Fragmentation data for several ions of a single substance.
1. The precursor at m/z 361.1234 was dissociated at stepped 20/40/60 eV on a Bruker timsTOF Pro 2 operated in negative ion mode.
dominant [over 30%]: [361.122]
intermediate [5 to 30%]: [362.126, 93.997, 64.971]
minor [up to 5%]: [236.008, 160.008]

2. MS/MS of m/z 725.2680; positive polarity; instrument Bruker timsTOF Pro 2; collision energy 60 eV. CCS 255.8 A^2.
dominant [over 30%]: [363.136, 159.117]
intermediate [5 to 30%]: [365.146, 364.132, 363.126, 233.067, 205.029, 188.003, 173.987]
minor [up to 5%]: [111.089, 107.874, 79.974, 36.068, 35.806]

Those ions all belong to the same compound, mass 362.1307 from 361.1234 as [M-H]-; 362.1304 from 725.2680 as [2M+H]+.
Formula	C18H22N2O4S
Fragments	from the [2M+H]+ precursor, 188.003 C6H6NO4S+; 173.987 C5H4NO4S+; 159.117 C12H15+
Smiles	CNS(=O)(=O)c1cc(C(=O)NC2(c3cccc(C)c3)CCCC2)co1
